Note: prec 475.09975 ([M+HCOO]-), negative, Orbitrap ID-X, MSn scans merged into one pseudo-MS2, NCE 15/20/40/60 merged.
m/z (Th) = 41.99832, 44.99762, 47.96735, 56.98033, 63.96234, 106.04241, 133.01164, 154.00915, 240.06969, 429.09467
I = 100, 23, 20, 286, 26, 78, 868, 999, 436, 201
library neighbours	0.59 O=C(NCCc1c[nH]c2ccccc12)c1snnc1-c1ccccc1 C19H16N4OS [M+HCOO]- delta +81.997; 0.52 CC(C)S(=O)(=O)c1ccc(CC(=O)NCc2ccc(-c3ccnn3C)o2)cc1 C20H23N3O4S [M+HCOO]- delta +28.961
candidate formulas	C13H23F4O9P (-0.1 ppm), C20H24ClFO5S (-0.4 ppm), C21H22N2O4S2 (-1.3 ppm), C16H22F4N2O3S2 (+1.7 ppm), C21H26Cl2FO2P (-3.7 ppm); 147 CHNOPSFCl formulas within 5 ppm
formula	C21H22N2O4S2
fragments	429.09467 C21H21N2O4S2-, 240.06969 C11H14NO3S-, 154.00915 C7H6O2S-, 133.01164 C8H5S-, 41.99832 CNO-
neutral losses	CH2O2 (formic acid from the adduct) to 429.09467
smiles	O=C(NCCc1ccc(S(=O)(=O)N2CCOCC2)cc1)c1cc2ccccc2s1
